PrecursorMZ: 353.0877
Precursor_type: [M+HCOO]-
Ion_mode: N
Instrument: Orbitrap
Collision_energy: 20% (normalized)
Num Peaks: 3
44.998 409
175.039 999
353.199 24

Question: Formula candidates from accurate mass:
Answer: C9H9FN10O2 (+0.3 ppm), C15H16O7 (-0.3 ppm), C11H20F4OS2 (+1.1 ppm), C14H14F2N4S (-4.0 ppm), C16H17FO3S (+4.1 ppm); 30 CHNOPSFCl formulas within 5 ppm
Question: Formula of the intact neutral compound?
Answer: C15H16O7
Question: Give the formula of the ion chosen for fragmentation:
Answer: C16H17O9-
Question: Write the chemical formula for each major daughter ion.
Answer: 44.998 CHO2-
Question: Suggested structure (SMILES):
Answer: Cc1cc(=O)oc2cc(OC3OCC(O)C(O)C3O)ccc12
